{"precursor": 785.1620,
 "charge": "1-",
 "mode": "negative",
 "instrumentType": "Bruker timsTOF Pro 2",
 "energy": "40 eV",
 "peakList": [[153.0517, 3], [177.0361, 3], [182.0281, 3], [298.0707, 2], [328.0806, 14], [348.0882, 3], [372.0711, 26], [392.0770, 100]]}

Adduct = [2M-H]-
Formula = C19H17F2NO4S
Groups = carboxylic acid, amide, benzene ring, pyrrolidine, thiophene, aryl fluoride
Smiles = O=C(O)C1CN(C(=O)c2cc3c(s2)CCOC3)CC1c1ccc(F)cc1F
